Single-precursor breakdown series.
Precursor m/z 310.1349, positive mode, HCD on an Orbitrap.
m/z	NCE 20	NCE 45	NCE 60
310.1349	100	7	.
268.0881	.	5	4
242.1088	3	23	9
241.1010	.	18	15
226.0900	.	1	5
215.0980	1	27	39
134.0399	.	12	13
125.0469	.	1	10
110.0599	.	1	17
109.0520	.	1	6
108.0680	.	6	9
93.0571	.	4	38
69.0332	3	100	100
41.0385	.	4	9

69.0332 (C4H5O+) becomes the base peak at high energy, while 310.1349 (C18H17FN3O+) holds that role at low energy.
Q: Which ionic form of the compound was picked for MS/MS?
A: [M+H]+
Q: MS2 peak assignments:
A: 242.1088 C14H13FN3+; 69.0332 C4H5O+
Q: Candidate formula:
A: C18H16FN3O
Q: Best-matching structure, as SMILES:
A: Cc1ccn2c(NC(=O)C3CC3)c(-c3ccc(F)cc3)nc2c1
Q: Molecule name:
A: N-[2-(4-fluorophenyl)-7-methylimidazo[1,2-a]pyridin-3-yl]cyclopropanecarboxamide
